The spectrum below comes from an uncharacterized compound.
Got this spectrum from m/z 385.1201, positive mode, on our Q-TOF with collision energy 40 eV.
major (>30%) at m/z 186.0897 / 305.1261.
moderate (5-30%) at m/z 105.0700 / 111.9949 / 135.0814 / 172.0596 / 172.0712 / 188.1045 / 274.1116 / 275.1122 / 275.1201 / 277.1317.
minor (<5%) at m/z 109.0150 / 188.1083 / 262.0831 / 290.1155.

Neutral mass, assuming [M+Na]+: 385.1201 - 22.9892 = 362.1309 Da.
Taking C18H22N2O4S from the 104 candidates at 10 ppm (+2.4 ppm error, RDBE 9).
Peak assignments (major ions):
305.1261 C17H18N2NaO2+, loss of CH4O2S
290.1155 C17H17NNaO2+, loss of CH5NO2S
277.1317 C16H18N2NaO+, loss of C2H4O3S
275.1201 C15H19N2OS+, loss of C3H3NaO3
188.1045 C10H15NNaO+, loss of C8H7NO3S
186.0897 C10H13NNaO+, loss of C8H9NO3S
135.0814 C9H11O+, loss of C9H11N2NaO3S
105.0700 C8H9+, loss of C10H13N2NaO4S
Substructures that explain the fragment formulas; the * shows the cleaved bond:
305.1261 *Nc1ccccc1C(=O)N(C)Cc1cc(C)ccc1OC
290.1155 *c1ccccc1C(=O)N(C)Cc1cc(C)ccc1OC
277.1317 *Nc1ccccc1C(=O)N(C)Cc1cc(C)ccc1*
188.1045 *N(C)Cc1cc(C)ccc1OC
The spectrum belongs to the C18H22N2O4S compound COc1ccc(C)cc1CN(C)C(=O)c1ccccc1NS(C)(=O)=O.
